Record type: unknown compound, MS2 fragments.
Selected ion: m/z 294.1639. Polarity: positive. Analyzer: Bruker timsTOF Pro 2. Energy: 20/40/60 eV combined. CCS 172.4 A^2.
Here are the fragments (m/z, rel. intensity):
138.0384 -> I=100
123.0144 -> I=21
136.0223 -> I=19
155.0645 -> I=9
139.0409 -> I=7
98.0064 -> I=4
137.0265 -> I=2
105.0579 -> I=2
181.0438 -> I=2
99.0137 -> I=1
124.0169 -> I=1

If [M+H]+ is correct, the neutral compound is 294.1639 - 1.0073 = 293.1566 Da.
10 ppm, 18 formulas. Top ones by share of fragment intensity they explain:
C15H23N3OS +1.5 ppm, 93%
C12H24FN3O2S -2.4 ppm, 8%
C14H25ClFNO2 +2.9 ppm, 11%
C13H25FNO3P +3.5 ppm, 7%
C8H20FN9S +6.8 ppm, 81%
Best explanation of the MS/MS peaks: C15H23N3OS (+1.5 ppm, RDBE 6).
Formulas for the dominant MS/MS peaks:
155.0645 C7H11N2S+, loss of C8H13NO
138.0384 C7H8NS+, loss of C8H16N2O
136.0223 C7H6NS+, loss of C8H18N2O
123.0144 C6H5NS+, loss of C9H19N2O
98.0064 C4H4NS+, loss of C11H20N2O
Which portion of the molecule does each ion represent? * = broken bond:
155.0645 *NC(c1nccs1)C1CC1
138.0384 *C(c1nccs1)C1CC1
136.0223 *C(c1nccs1)C1CC1
98.0064 *C(*)c1nccs1
We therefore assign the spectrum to O=C(NC1CCCCCC1)NC(c1nccs1)C1CC1, a compound of formula C15H23N3OS.
